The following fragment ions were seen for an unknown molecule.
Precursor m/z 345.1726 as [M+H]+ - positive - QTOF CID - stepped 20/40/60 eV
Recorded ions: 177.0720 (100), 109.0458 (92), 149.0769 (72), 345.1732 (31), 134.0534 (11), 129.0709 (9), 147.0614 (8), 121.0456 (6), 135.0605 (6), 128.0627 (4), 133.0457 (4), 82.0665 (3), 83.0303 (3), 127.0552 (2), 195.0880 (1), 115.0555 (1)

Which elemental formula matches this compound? C18H21FN4O2. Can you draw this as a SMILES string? O=C(N1CCC(O)(Cn2ccnn2)C1)C1(Cc2ccccc2F)CC1.
